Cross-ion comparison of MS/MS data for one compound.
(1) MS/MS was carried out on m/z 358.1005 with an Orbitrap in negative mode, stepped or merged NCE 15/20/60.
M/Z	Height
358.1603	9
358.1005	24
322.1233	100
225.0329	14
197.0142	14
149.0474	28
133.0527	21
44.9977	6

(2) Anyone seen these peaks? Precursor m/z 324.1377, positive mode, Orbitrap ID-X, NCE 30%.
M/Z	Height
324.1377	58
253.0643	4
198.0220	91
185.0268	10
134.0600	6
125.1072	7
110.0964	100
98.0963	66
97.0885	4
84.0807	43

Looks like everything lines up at 323.1311 from 358.1005 as [M+Cl]-, 323.1304 from 324.1377 as [M+H]+ neutral.
Question: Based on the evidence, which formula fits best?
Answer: C15H21N3O3S
Question: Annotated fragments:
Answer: from the [M+Cl]- precursor, 322.1233 C15H20N3O3S-
Question: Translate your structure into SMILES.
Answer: N(C(C)=O)c1ccc(S(=O)(=O)N2CC(N3CCCC3)C2)cc1
